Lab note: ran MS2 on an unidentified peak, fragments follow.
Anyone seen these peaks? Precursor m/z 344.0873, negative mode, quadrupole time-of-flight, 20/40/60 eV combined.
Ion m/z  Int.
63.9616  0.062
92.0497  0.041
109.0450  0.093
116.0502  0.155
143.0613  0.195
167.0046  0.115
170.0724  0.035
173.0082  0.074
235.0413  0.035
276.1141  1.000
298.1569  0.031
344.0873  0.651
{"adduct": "[M-H]-", "neutral_mass": "345.0947", "precursor_ion": "C17H15FN3O2S-", "fragments": "173.0082 C7H6FO2S-; 167.0046 C7H5NO2S-; 143.0613 C9H7N2-; 109.0450 C7H6F-; 63.9616 O2S-", "formula": "C17H16FN3O2S", "rdbe": "11", "groups": "sulfonamide; benzene ring; imidazole; aryl fluoride", "smiles": "O=S(=O)(Cc1ccccc1F)NCc1ccccc1-n1ccnc1", "name": "1-(2-fluorophenyl)-N-{[2-(1H-imidazol-1-yl)phenyl]methyl}methanesulfonamide"}
